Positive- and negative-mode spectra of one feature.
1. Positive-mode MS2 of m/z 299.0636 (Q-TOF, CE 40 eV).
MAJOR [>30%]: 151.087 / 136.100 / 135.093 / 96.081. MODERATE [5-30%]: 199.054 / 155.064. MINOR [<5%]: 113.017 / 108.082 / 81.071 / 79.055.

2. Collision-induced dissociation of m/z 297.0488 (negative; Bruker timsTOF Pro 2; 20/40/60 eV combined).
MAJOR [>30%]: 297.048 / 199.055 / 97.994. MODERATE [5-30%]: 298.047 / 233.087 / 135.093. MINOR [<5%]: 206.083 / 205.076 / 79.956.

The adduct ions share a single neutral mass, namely 298.0563 from 299.0636 as [M+H]+; 298.0561 from 297.0488 as [M-H]-.
{"formula": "C11H14N4O2S2", "fragments": "from the [M+H]+ precursor, 199.054 C8H11N2O2S+, 155.064 C7H11N2S+, 136.100 C8H12N2+, 135.093 C8H11N2+, 113.017 C4H5N2S+", "smiles": "CC1CCCc2nc(S(=O)(=O)Nc3nccs3)cn21"}
